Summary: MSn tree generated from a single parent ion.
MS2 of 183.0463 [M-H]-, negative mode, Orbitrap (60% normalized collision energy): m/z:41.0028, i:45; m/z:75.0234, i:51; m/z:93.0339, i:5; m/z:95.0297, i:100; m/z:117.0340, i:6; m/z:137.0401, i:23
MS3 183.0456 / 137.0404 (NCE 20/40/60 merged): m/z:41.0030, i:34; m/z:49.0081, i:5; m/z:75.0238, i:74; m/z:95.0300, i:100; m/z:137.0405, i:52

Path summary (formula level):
C9H8FO3-, minus CH2O2 gives C8H6FO-
Identify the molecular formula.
C9H9FO3
Structure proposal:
CC(O)(C(=O)O)c1cccc(F)c1
